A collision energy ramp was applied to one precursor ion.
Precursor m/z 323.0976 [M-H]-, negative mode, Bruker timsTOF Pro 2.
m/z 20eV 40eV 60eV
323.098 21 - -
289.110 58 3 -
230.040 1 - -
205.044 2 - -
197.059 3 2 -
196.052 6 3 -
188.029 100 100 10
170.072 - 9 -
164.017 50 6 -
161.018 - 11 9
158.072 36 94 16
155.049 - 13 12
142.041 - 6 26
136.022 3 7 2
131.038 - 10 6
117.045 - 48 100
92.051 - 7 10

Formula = C17H16N4OS
Smiles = Nc1nc(CSCC(=O)Nc2ccccc2)nc2ccccc12
